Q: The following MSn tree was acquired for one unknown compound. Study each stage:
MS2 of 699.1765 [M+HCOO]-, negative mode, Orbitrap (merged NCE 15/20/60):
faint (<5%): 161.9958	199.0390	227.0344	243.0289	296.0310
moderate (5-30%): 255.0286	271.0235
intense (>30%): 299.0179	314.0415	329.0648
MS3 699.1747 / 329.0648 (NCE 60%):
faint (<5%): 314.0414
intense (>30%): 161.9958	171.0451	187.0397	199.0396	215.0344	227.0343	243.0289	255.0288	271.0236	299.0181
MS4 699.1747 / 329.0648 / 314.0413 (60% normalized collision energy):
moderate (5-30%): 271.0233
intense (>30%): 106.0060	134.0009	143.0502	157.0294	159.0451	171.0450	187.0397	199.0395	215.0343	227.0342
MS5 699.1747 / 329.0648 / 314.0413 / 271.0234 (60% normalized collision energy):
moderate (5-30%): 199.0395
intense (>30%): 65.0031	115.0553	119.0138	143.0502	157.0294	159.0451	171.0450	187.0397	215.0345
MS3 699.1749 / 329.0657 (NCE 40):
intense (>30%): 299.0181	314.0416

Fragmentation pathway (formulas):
C30H35O19-, minus C13H22O12 gives C17H13O7-, minus CH3 gives C16H10O7-, minus C2H3O gives C14H7O6-
Which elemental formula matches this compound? C29H34O17. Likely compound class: Isoflavonoids / Isoflavonoid O-glycosides. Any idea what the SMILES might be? COc1cc2occ(-c3ccc(OC4OC(COC5OC(CO)C(O)C(O)C5O)C(O)C(O)C4O)c(O)c3)c(=O)c2c(OC)c1O.
